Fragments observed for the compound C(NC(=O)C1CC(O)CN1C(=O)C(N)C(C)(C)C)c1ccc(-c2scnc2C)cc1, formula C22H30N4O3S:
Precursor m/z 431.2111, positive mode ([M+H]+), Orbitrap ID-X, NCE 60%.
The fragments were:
BIG PEAKS (above 30% of base peak)	188.053 86.060
MID-SIZE PEAKS (5-30%)	205.080 86.096 68.049
SMALL PEAKS (below 5%)	69.070
